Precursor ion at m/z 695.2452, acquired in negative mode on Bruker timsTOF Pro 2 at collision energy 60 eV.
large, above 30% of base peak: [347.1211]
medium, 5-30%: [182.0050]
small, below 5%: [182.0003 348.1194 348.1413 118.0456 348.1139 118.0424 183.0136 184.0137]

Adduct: [2M-H]-
Neutral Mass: 348.1256
Formula: C16H20N4O3S
Precursor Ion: C32H39N8O6S2-
Smiles: Cc1nc(C2CCN(S(=O)(=O)c3ccc4c(c3)CCO4)CC2)n[nH]1
